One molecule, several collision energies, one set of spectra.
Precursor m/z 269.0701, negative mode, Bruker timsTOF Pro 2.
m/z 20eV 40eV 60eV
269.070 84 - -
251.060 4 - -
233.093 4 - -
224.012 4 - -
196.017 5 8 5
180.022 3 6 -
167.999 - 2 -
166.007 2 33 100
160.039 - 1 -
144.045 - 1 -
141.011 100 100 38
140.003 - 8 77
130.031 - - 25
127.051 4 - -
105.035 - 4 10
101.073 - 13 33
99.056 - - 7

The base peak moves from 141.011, C7H6ClO-, at the lowest energy to 166.007, C8H5ClNO-, at the highest.
1. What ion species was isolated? [M-H]-
2. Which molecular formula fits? C12H15ClN2O3
3. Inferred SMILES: CCNC(=O)CNC(=O)c1cc(Cl)c(O)cc1C
